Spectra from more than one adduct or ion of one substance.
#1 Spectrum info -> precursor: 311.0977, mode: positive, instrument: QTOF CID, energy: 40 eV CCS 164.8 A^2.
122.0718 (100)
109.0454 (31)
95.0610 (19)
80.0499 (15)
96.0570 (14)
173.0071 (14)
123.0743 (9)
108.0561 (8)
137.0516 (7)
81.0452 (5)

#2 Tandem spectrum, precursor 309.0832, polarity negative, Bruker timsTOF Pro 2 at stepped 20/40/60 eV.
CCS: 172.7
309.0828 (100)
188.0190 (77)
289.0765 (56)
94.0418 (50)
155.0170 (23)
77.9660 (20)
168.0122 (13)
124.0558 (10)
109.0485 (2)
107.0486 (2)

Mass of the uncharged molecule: 310.0904 from 311.0977 as [M+H]+; 310.0905 from 309.0832 as [M-H]-.
formula	C13H15FN4O2S
fragments	from the [M-H]- precursor, 289.0765 C13H13N4O2S-; 188.0190 C7H7FNO2S-; 168.0122 C7H6NO2S-; 155.0170 C7H7O2S-; 77.9660 NO2S-
smiles	Cc1ccc(F)c(S(=O)(=O)NCCNc2ncccn2)c1
